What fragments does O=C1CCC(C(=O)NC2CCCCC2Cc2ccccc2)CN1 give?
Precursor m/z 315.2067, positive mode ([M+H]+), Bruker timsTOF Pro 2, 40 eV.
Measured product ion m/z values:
{"msms": [[70.065,3,"C4H8N+"],[81.070,5,"C6H9+"],[86.060,5,"C4H8NO+"],[91.054,100,"C7H7+"],[95.086,7,"C7H11+"],[98.060,25,"C5H8NO+"],[105.070,11,"C8H9+"],[114.055,11,"C5H8NO2+"],[117.070,4,"C9H9+"],[126.055,17,"C6H8NO2+"],[131.086,2,"C10H11+"],[143.082,14,"C6H11N2O2+"]]}
Collision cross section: 177.3
